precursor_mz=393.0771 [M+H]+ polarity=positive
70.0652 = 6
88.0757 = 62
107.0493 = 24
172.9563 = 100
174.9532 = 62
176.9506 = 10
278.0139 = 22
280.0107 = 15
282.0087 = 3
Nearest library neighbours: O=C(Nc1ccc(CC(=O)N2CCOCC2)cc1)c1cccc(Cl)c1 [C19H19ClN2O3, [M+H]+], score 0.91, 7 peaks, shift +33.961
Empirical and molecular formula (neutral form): C19H18Cl2N2O3
How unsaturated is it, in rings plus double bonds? 11
Candidate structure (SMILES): O=C(Nc1ccc(CC(=O)N2CCOCC2)cc1)c1cc(Cl)ccc1Cl
Which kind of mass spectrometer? Bruker timsTOF Pro 2
Collision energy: 40 eV
Collision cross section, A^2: 201.0
